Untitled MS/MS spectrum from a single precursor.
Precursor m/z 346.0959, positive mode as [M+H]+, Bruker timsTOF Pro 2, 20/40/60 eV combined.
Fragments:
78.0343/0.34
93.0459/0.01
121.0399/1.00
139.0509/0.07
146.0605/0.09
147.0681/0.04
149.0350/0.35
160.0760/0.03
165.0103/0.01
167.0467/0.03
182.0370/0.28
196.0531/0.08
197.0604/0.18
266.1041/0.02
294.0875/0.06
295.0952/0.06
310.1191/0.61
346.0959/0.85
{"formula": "C17H16ClN3O3", "smiles": "COc1ccc(Cl)c2c1N(C(=O)c1ccc(C(N)=O)cn1)CCC2"}
